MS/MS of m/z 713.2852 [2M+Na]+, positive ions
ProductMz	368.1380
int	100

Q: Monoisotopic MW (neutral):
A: 345.1477
Q: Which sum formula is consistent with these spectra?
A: C21H19N3O2
Q: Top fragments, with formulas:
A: 368.1380 C21H19N3NaO2+
Q: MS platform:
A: Bruker timsTOF Pro 2
Q: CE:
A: 40 eV
Q: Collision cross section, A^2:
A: 256.3
